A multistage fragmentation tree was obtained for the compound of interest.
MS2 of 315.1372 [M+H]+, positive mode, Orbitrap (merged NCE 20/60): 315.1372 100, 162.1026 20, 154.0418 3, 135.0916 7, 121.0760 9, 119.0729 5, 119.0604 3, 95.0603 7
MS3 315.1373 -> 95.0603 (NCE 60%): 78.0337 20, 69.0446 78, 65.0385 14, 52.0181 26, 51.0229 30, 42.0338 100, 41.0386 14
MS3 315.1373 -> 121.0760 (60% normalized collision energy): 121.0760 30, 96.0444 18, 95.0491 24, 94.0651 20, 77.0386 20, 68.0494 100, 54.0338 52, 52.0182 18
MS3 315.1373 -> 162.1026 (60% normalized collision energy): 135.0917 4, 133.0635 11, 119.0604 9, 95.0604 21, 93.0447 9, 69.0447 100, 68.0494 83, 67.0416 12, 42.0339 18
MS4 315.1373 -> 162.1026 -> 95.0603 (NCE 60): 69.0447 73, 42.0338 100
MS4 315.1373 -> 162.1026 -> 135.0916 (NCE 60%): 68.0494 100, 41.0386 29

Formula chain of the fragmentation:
C17H20ClN4+ -(C10H11ClN2)-> C7H9N2+
C17H20ClN4+ -(C8H8ClN)-> C9H12N3+ -(CHN)-> C8H11N2+
Question: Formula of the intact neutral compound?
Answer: C17H19ClN4
Question: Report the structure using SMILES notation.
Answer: n1ccc(N2CCN(c3ccc(Cl)cc3)CC2)nc1C1CC1
Question: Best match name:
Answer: 4-[4-(4-chlorophenyl)piperazin-1-yl]-2-cyclopropylpyrimidine
